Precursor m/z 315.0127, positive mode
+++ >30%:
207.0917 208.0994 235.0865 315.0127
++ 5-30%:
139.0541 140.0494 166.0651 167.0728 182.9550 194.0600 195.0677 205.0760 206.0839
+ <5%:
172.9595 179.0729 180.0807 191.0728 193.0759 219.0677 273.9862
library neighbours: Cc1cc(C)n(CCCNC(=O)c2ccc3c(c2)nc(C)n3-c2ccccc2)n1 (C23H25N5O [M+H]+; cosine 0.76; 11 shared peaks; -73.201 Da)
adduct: [M+H]+
formula: C15H11BrN2O
fragments: 235.0865 C15H11N2O+, 208.0994 C14H12N2+, 207.0917 C14H11N2+, 206.0839 C14H10N2+, 205.0760 C14H9N2+
smiles: Cc1nn(-c2ccc(Br)cc2)c2c(=O)ccccc12
instrument: Orbitrap ID-X, MSn scans merged into one pseudo-MS2
collision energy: NCE 20/40/45/60 merged
